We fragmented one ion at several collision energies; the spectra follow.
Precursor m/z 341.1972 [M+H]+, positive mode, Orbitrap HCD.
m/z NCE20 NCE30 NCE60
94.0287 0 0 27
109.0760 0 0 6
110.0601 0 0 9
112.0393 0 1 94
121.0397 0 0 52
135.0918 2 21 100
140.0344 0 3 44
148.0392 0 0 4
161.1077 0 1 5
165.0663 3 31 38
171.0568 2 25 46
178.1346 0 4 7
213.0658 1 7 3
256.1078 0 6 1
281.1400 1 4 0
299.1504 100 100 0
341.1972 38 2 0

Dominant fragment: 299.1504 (C16H19N4O2+) at low energy, 135.0918 (C8H11N2+) at high energy.
{"fragments": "299.1504 C16H19N4O2+; 165.0663 C8H9N2O2+; 135.0918 C8H11N2+; 121.0397 C6H5N2O+; 94.0287 C5H4NO+", "formula": "C19H24N4O2", "smiles": "Cc1ccnc(N2CCN(C(=O)c3cccc(OC(C)C)n3)CC2)c1"}
